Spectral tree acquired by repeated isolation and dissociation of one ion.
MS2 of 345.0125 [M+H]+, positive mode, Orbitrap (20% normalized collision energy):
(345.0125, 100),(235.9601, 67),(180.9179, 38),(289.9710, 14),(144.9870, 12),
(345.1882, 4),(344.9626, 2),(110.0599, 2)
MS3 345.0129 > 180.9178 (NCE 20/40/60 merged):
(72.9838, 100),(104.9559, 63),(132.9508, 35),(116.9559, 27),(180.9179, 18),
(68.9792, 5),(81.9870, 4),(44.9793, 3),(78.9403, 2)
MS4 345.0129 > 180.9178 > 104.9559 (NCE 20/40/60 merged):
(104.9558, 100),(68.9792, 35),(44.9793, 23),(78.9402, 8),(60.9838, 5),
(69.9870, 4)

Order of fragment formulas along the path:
C13H14ClN2O3S2+ -(C9H12N2O)-> C4H2ClO2S2+
{"formula": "C13H13ClN2O3S2", "smiles": "Cc1cc(OC2CN(S(=O)(=O)c3ccc(Cl)s3)C2)ccn1", "name": "4-({1-[(5-chlorothiophen-2-yl)sulfonyl]azetidin-3-yl}oxy)-2-methylpyridine"}
